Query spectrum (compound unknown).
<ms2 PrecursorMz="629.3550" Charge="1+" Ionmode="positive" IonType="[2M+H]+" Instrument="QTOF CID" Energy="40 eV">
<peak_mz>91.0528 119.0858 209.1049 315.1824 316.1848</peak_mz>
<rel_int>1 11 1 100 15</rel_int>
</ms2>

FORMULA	C17H22N4O2
GROUPS	amide, benzene ring
SMILES	Cc1cc(C)cc(CN(C)C(=O)C2CCc3n[nH]c(=O)n3C2)c1
